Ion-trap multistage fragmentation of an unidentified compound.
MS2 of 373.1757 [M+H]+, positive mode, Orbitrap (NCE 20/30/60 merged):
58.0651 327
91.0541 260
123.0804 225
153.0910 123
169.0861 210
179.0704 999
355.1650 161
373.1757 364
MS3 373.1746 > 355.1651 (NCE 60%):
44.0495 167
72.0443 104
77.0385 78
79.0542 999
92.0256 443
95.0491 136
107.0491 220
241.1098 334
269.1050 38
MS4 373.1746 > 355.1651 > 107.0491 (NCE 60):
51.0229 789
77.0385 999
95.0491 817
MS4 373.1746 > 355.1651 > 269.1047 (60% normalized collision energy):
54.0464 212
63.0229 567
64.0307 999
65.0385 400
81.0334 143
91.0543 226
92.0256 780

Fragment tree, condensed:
C20H25N2O5+ -(H2O)-> C20H23N2O4+ -(C13H16N2O3)-> C7H7O+
C20H25N2O5+ -(H2O)-> C20H23N2O4+ -(C4H8NO)-> C16H15NO3+
So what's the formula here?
C20H24N2O5
Any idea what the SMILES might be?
c1(C)c(OC)cc(C(=O)Nc2cccc(OCC(=O)N(C)C)c2)cc1OC
